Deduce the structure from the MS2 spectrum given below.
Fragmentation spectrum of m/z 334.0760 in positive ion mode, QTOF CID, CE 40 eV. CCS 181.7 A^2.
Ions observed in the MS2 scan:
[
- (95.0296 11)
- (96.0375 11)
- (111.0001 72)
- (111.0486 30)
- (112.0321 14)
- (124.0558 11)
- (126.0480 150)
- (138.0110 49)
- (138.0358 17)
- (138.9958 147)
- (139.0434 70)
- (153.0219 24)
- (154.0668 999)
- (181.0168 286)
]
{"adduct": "[M+H]+", "neutral_mass": "333.0680", "fragments": "181.0168 C8H6ClN2O+; 154.0668 C8H9FNO+; 111.0486 C6H6FN+; 111.0001 C6H4Cl+", "formula": "C16H13ClFN3O2", "smiles": "COc1cc(F)cc(NCc2nnc(-c3ccc(Cl)cc3)o2)c1", "name": "N-{[5-(4-chlorophenyl)-1,3,4-oxadiazol-2-yl]methyl}-3-fluoro-5-methoxyaniline"}
